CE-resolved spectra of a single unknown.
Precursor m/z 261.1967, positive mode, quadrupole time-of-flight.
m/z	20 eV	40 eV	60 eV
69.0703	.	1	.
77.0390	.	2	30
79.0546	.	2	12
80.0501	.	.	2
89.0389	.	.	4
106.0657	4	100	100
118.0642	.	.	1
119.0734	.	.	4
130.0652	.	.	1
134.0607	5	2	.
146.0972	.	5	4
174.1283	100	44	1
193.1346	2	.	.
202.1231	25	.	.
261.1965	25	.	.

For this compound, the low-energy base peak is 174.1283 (C12H16N+) and the high-energy base peak is 106.0657 (C7H8N+).
{"adduct": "[M+H]+", "fragments": "202.1231 C13H16NO+, 174.1283 C12H16N+, 106.0657 C7H8N+, 79.0546 C6H7+, 77.0390 C6H5+", "formula": "C16H24N2O", "smiles": "CC(C)NC(=O)Cc1ccc(NCC2CCC2)cc1"}
